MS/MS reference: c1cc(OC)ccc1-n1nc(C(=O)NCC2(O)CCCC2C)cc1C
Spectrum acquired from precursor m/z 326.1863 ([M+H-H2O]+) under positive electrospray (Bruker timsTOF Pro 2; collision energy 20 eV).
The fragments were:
BEGIN PEAKS
  95.0858	121 = C7H11+
  215.0821	999 = C12H11N2O2+
  232.1086	511 = C12H14N3O2+
  244.1092	256 = C13H14N3O2+
  326.1872	392 = C19H24N3O2+
END PEAKS
CCS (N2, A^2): 182.2
